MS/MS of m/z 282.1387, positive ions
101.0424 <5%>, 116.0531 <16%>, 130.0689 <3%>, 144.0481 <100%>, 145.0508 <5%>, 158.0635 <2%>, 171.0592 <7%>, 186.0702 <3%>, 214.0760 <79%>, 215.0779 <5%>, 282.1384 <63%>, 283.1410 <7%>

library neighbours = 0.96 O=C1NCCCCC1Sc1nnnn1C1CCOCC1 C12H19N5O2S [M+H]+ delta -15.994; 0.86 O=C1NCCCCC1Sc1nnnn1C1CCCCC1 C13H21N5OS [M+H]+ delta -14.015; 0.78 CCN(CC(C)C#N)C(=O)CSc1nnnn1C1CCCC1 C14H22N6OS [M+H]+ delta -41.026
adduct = [M+H]+
candidate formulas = C12H19N5OS (+1.4 ppm), C10H21FN3O3P (+3.4 ppm), C9H17F6N3 (-4.4 ppm); 18 CHNOPSFCl formulas within 10 ppm
formula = C12H19N5OS
precursor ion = C12H20N5OS+
fragments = 214.0760 C7H12N5OS+, 144.0481 C6H10NOS+, 116.0531 C5H10NS+, 101.0424 C5H9S+
smiles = O=C1NCCCCC1Sc1nnnn1C1CCCC1
instrument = Bruker timsTOF Pro 2
collision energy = 20 eV
ccs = 162.8
